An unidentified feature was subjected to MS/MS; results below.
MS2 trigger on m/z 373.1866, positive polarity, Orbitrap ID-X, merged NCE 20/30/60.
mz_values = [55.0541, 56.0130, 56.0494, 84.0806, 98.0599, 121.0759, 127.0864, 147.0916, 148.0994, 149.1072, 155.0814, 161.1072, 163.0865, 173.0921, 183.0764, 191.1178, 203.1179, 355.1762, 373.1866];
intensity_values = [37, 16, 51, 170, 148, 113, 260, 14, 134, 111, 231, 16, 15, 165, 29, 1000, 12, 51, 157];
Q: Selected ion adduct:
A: [M+H]+
Q: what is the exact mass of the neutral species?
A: 372.1798
Q: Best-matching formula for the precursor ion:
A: C19H25N4O4+
Q: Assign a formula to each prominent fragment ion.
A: 191.1178 C11H15N2O+, 155.0814 C7H11N2O2+, 127.0864 C6H11N2O+, 98.0599 C5H8NO+, 84.0806 C5H10N+
Q: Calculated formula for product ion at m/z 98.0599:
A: C5H8NO+
Q: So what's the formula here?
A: C19H24N4O4
Q: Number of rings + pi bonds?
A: 10
Q: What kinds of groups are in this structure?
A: amide; imide; urea; benzene ring
Q: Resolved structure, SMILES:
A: CCC1(C)NC(=O)N(CC(=O)Nc2ccc3c(c2)CCCN3C(C)=O)C1=O
